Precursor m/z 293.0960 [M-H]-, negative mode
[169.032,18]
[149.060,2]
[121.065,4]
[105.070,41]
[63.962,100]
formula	C14H18N2O3S
fragments	169.032 C8H9O2S-, 105.070 C8H9-, 63.962 O2S-
smiles	o1nc(NS(=O)(=O)c2ccc(C)cc2C)cc1C(C)C
instrument	Orbitrap ID-X
collision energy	NCE 60
